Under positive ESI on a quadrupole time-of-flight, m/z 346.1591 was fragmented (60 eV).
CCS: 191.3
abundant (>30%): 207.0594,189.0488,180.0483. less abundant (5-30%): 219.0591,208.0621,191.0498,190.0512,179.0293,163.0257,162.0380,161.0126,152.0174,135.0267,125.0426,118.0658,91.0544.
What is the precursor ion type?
[M+H]+
Neutral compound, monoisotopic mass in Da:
345.1511
Best-matching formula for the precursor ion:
C18H24N3O2S+
Fragment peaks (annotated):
219.0591 C11H11N2OS+; 207.0594 C10H11N2OS+; 189.0488 C10H9N2S+; 179.0293 C8H7N2OS+; 118.0658 C8H8N+
Formula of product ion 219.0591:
C11H11N2OS+
Proposed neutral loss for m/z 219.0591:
C7H13NO
What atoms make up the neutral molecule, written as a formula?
C18H23N3O2S
Ring/double-bond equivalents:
9
Which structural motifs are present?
amide, thiophene, pyrimidine
Write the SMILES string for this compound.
O=C(COc1ncnc2sc3c(c12)CCCC3)NC1CCCCC1
